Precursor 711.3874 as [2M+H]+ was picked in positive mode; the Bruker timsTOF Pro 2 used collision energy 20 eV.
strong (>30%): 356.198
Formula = C20H25N3O3
Fragments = 356.198 C20H26N3O3+
Rdbe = 10
